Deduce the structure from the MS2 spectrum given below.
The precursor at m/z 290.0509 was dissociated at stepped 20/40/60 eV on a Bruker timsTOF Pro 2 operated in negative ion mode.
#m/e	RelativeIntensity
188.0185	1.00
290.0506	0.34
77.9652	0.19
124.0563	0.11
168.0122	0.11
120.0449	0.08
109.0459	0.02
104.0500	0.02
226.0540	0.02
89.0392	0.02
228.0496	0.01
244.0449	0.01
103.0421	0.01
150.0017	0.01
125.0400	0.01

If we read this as [M-H]-, the neutral should be 290.0509 + 1.0073 = 291.0582 Da.
formula_candidates=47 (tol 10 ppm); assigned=C11H14FNO5S; error=+1.7 ppm; rdbe=5
Assigned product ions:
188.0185 C7H7FNO2S-, loss of C4H6O3
168.0122 C7H6NO2S-, loss of C4H7FO3
77.9652 NO2S-, loss of C11H13FO3
Structural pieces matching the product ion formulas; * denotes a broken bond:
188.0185 *NS(=O)(=O)c1cccc(C)c1F
168.0122 *NS(=O)(=O)c1cccc(C)c1*
77.9652 *NS(*)(=O)=O
We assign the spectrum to 3-(2-fluoro-3-methylbenzenesulfonamido)-2-hydroxy-2-methylpropanoic acid, formula C11H14FNO5S, SMILES O=C(O)C(C)(O)CNS(=O)(=O)c1cccc(C)c1F.
